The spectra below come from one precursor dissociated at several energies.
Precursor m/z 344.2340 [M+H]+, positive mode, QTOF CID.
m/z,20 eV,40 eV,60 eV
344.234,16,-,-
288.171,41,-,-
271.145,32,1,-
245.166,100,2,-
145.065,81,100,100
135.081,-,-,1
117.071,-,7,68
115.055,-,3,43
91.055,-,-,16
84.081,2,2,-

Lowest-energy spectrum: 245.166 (C15H21N2O+) on top. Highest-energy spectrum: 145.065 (C10H9O+) on top.
1. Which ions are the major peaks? 288.171 C16H22N3O2+, 271.145 C16H19N2O2+, 245.166 C15H21N2O+, 145.065 C10H9O+, 117.071 C9H9+, 115.055 C9H7+, 91.055 C7H7+
2. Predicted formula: C20H29N3O2
3. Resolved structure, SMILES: N1(C(=O)NC(C)(C)C)CCC(NC(=O)c2ccc3c(c2)CCC3)CC1
